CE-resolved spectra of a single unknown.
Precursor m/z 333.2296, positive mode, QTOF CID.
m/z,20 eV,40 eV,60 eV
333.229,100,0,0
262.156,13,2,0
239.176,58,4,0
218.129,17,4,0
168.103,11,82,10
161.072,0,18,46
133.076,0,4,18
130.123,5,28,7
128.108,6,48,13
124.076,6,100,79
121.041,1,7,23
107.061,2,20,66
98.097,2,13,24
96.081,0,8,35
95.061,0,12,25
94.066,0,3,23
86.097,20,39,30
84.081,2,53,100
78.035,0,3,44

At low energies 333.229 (C18H29N4O2+) dominates the spectrum; 84.081 (C5H10N+) does so at high energies.
{"adduct": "[M+H]+", "fragments": "262.156 C14H20N3O2+; 239.176 C13H23N2O2+; 218.129 C12H16N3O+; 168.103 C9H14NO2+; 161.072 C9H9N2O+; 133.076 C8H9N2+; 130.123 C7H16NO+; 128.108 C7H14NO+", "formula": "C18H28N4O2", "smiles": "CN(CC(O)CN1CCCC(C(=O)Nc2ccccn2)C1)C1CC1"}
